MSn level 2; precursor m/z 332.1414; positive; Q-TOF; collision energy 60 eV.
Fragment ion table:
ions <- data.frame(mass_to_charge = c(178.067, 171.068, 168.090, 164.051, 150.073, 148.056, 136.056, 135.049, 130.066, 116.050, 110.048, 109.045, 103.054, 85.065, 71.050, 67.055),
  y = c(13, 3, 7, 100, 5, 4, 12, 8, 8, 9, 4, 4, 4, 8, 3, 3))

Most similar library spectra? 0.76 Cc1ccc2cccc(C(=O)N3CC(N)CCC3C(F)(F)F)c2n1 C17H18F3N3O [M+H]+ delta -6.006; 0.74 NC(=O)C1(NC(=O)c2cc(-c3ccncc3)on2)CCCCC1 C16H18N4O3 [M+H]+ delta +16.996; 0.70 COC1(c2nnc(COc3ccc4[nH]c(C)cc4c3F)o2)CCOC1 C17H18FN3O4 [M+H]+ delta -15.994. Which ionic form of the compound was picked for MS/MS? [M+H]+. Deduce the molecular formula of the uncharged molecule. C17H18FN3O3. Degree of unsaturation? 10. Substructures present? benzene ring, indole, aryl fluoride. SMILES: Cc1cc2c(F)c(OCc3nnc(C4CCCOC4)o3)ccc2[nH]1.
